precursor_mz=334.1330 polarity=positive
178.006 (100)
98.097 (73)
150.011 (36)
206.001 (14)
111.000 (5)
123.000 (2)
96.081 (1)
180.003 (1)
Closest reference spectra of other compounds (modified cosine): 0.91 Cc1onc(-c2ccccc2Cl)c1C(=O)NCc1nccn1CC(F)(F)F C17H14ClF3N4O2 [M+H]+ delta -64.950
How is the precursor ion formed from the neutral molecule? [M+H]+
Monoisotopic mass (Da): 333.1244
Formula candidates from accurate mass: C15H25ClNO3P (-1.0 ppm), C12H23ClF3N3S (+1.2 ppm), C17H20ClN3O2 (+4.0 ppm), C10H16F5N5O2 (+9.9 ppm); 56 CHNOPSFCl formulas within 10 ppm
What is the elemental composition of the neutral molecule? C17H20ClN3O2
Formula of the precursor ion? C17H21ClN3O2+
Q: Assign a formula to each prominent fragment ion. 206.001 C10H5ClNO2+, 178.006 C9H5ClNO+, 150.011 C8H5ClN+, 111.000 C6H4Cl+, 98.097 C6H12N+
Inferred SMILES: CNCC1CCN(C(=O)c2conc2-c2ccc(Cl)cc2)CC1
MS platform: Bruker timsTOF Pro 2
Energy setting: 40 eV
